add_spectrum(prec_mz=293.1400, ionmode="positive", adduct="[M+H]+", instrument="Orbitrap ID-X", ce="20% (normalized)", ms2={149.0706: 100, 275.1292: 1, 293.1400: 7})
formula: C17H16N4O
smiles: n1cc(C(=O)Nc2cccc3cccnc23)c2n1CCCC2
